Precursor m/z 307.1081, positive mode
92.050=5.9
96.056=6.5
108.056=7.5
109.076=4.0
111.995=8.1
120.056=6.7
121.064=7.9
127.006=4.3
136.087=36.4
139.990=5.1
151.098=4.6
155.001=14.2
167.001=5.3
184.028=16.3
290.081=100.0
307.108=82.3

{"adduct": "[M+H]+", "formula": "C13H15ClN6O", "fragments": "290.081 C13H13ClN5O+; 184.028 C7H7ClN3O+; 136.087 C7H10N3+", "smiles": "NC(=O)c1cnc(N2CCCC(c3nnc[nH]3)C2)c(Cl)c1", "name": "5-chloro-6-[3-(4H-1,2,4-triazol-3-yl)piperidin-1-yl]pyridine-3-carboxamide", "instrument": "Bruker timsTOF Pro 2", "collision_energy": "20/40/60 eV combined", "ccs": "169.2"}
